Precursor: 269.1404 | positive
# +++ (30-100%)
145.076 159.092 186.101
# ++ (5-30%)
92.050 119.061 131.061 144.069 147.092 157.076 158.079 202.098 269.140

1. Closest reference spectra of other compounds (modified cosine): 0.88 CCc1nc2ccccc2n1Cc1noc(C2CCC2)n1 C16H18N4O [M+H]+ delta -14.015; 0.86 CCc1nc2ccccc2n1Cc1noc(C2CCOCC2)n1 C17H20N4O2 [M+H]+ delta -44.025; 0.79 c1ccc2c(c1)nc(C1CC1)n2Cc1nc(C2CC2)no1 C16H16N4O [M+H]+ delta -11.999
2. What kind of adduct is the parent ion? [M+H]+
3. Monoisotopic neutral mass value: 268.1324
4. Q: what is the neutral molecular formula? C15H16N4O
5. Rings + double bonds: 10
6. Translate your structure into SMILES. CCc1nc2ccccc2n1Cc1noc(C2CC2)n1
7. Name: 1-[(5-cyclopropyl-1,2,4-oxadiazol-3-yl)methyl]-2-ethyl-1H-1,3-benzodiazole
8. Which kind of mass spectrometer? Bruker timsTOF Pro 2
9. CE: 40 eV
10. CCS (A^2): 163.7
